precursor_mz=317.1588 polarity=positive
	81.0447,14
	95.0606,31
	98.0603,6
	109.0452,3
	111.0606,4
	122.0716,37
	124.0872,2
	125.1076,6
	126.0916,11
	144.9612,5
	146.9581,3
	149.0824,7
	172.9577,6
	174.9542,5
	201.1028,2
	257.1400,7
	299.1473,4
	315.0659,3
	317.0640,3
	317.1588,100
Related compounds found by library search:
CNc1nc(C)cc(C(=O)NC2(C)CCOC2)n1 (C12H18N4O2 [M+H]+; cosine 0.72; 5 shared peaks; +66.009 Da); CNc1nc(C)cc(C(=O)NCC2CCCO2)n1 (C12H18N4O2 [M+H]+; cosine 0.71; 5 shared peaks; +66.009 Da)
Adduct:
[M+H]+
Which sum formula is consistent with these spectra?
C14H19F3N4O
Annotated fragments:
126.0916 C7H12NO+, 122.0716 C6H8N3+, 95.0606 C5H7N2+
Proposed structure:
CNc1nc(C)cc(C(=O)N2CCC(C(F)(F)F)C2(C)C)n1
Instrument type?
Bruker timsTOF Pro 2
Which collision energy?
20/40/60 eV combined
Collision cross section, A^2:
176.4
